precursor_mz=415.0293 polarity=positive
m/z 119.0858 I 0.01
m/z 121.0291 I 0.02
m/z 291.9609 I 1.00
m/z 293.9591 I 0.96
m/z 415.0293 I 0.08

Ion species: [M+H]+
Formula: C19H15BrN2O4
Assign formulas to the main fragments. 291.9609 C12H7BrNO3+
Which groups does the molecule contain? amide; methoxy; benzene ring; furan; aryl bromide
Identify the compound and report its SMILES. COc1ccccc1NC(=O)c1ccc(NC(=O)c2ccc(Br)o2)cc1
Which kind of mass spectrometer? Bruker timsTOF Pro 2
Energy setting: 20 eV
Collision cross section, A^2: 196.4
